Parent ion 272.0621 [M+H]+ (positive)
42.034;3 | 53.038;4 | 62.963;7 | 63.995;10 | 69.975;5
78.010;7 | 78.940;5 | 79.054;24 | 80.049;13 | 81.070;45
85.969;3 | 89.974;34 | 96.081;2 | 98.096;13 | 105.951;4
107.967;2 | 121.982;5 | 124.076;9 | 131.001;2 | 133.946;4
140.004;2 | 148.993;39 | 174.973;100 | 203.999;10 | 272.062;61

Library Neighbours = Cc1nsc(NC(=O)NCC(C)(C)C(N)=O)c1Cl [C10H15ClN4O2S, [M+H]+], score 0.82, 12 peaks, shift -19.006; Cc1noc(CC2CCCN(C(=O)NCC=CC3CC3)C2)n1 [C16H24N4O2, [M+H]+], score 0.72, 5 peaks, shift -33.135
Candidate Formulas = C11H14ClN3OS (+0.8 ppm), C10H16Cl2FNO2 (+2.3 ppm), C14H7F2N3O (-3.3 ppm), C8H15ClFN3O2S (-3.4 ppm), C8H12ClF2N3O3 (+4.8 ppm); 17 CHNOPSFCl formulas within 5 ppm
Formula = C11H14ClN3OS
Fragments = 203.999 C6H7ClN3OS+, 174.973 C5H4ClN2OS+, 148.993 C4H6ClN2S+, 124.076 C7H10NO+, 98.096 C6H12N+, 81.070 C6H9+, 80.049 C5H6N+, 79.054 C6H7+
Groups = urea, aryl chloride
Smiles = Cc1nsc(NC(=O)N2CC3CCCC32)c1Cl
Instrument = Orbitrap ID-X, MSn scans merged into one pseudo-MS2
Collision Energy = stepped or merged NCE 20/30/40/60
